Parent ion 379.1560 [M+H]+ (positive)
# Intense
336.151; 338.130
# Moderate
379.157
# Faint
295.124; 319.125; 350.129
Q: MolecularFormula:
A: C24H18N4O
Q: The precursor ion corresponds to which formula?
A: C24H19N4O+
Q: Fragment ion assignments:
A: 338.130 C22H16N3O+; 336.151 C23H18N3+; 295.124 C21H15N2+
Q: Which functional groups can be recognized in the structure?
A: lactam, nitrile, benzene ring, indole
Q: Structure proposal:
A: Cn1c2ccccc2c2c3c(c4c5ccccc5n(CCC#N)c4c21)CNC3=O
Q: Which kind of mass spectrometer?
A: Orbitrap ID-X
Q: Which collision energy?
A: NCE 30
